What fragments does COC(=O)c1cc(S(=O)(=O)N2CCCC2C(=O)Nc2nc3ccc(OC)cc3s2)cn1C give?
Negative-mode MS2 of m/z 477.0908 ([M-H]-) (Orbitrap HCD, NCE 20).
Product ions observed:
Tall (30-100%): 477.0909 [C20H21N4O6S2-] | Medium (5-30%): 144.0116 164.0169 [C8H6NOS-] 179.0274 202.0172 [C7H8NO4S-] 217.0543 274.0635 406.0911
